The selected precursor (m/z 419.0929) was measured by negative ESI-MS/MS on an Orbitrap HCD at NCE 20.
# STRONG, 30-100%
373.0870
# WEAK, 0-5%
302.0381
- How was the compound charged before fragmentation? [M+HCOO]-
- Exact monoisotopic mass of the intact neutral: 374.0946
- Which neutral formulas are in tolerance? C18H16ClFN4O2 (+0.3 ppm), C10H17ClF6N4O2 (+0.7 ppm), C15H16F6O4 (-1.6 ppm), C12H20F2N2O7S (-3.3 ppm), C9H20F5N4O2PS (-4.8 ppm); 72 CHNOPSFCl formulas within 5 ppm
- What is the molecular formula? C18H16ClFN4O2
- Structure, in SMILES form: Nc1cc2c(Nc3ccc(F)c(Cl)c3)ncnc2cc1OC1CCOC1
